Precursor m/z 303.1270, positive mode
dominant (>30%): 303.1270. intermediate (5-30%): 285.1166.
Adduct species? [M+H]+. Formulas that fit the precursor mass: C15H18N4OS (-1.4 ppm), C9H17F3N4O4 (-1.5 ppm), C16H24Cl2O (-2.3 ppm), C17H19ClN2O (+3.7 ppm), C16H19N2O2P (+4.3 ppm); 18 CHNOPSFCl formulas within 5 ppm. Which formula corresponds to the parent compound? C15H18N4OS. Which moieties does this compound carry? amide, piperidine, thiophene, pyrimidine. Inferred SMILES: C1CCCN(c2ccnc(CNC(=O)c3cccs3)n2)C1. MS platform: Orbitrap ID-X. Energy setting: NCE 20.
